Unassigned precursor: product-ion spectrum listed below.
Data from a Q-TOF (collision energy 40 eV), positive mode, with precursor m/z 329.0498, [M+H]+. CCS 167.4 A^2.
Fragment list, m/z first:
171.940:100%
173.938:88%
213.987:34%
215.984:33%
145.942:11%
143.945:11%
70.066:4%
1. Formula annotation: C13H17BrN2O3
2. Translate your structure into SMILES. CC(C)n1cc(Br)cc1C(=O)N1CCCC1C(=O)O
